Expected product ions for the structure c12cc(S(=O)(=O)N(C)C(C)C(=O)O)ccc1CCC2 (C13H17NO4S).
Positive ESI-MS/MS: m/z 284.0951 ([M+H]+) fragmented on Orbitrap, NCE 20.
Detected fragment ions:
tall (above 30% of base peak): m/z 58.0649	181.0315	238.0894
medium (5-30%): m/z 98.0597	135.0801
